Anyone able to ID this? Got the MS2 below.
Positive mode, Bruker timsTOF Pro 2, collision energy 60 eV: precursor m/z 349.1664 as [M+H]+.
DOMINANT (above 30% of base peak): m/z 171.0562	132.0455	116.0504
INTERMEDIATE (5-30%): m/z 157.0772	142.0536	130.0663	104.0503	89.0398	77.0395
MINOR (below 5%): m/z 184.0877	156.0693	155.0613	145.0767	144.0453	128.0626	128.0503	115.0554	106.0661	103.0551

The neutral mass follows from [M+H]+ as 349.1664 - 1.0073 = 348.1591 Da.
10 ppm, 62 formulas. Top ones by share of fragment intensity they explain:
C20H20N4O2 +1.4 ppm, 96%
C17H21FN4O3 -1.9 ppm, 96%
C18H25N2O3P -3.3 ppm, 98%
C13H17FN10O +5.9 ppm, 98%
Candidate C20H20N4O2 preferred (+1.4 ppm, RDBE 13); candidates such as C18H25N2O3P achieve the same coverage only with more heteroatom kinds.
Main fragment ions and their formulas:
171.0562 C10H7N2O+, loss of C10H14N2O
157.0772 C10H9N2+, loss of C10H12N2O2
142.0536 C9H6N2+, loss of C11H15N2O2
132.0455 C8H6NO+, loss of C12H15N3O
130.0663 C9H8N+, loss of C11H13N3O2
116.0504 C8H6N+, loss of C12H15N3O2
104.0503 C7H6N+, loss of C13H15N3O2
89.0398 C7H5+, loss of C13H16N4O2
77.0395 C6H5+, loss of C14H16N4O2; phenyl
Fragments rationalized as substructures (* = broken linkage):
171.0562 *C(=O)c1ccn(-c2ccccc2)n1
142.0536 *c1ccn(-c2ccccc2)n1
132.0455 *Cc1ccccc1NC(*)=O
116.0504 *c1ccccc1CN(*)C
The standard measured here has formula C20H20N4O2 and structure CC(=O)N(C)Cc1ccccc1NC(=O)c1ccn(-c2ccccc2)n1.
